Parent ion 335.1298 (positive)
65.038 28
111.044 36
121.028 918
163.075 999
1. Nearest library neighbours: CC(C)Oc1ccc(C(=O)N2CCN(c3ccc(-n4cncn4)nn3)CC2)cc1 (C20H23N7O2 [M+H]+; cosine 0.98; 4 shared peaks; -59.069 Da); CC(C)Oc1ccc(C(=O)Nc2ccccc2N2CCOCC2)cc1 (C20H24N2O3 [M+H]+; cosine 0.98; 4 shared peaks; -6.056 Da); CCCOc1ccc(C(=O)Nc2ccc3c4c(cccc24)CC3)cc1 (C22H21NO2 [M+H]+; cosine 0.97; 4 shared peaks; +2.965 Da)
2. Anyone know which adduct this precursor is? [M+H]+
3. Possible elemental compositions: C13H22F4O3S (-0.2 ppm), C14H18N6O2S (+4.0 ppm), C12H21F3O7 (-4.2 ppm); 36 CHNOPSFCl formulas within 5 ppm
4. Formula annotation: C14H18N6O2S
5. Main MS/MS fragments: 163.075 C10H11O2+, 121.028 C7H5O2+
6. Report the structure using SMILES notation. C(=S)(NC(=O)c1ccc(OCCC)cc1)Nc1nnn(CC)n1
7. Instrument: Orbitrap ID-X
8. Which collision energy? merged NCE 15/20/60
